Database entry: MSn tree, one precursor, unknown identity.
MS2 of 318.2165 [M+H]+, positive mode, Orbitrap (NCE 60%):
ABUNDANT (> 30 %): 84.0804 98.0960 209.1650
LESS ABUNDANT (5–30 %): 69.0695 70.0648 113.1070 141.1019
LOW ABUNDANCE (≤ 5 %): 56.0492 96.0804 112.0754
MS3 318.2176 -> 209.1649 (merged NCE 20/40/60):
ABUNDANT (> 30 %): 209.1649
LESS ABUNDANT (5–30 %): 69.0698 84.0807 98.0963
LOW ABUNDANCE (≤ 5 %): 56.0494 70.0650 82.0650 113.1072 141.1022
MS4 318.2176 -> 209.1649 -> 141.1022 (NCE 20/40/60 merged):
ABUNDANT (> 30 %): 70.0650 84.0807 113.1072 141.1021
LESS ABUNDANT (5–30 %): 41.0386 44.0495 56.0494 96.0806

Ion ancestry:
C18H28N3O2+ -(C6H7NO)-> C12H21N2O+ -(C5H8)-> C7H13N2O+
1. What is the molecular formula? C18H27N3O2
2. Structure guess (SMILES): Cc1cccnc1OCC1CCN(C2CCCCNC2=O)CC1
